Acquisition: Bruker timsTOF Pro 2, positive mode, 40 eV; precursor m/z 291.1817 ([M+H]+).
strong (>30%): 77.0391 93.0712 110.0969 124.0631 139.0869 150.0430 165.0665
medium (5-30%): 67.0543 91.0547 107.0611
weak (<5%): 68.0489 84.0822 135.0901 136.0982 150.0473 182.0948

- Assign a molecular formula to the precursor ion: C15H23N4O2+
- Which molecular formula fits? C15H22N4O2
- What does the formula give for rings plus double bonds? 7
- Predicted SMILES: COc1ncc(C)cc1NC(=O)NC1CC2CCC(C1)N2
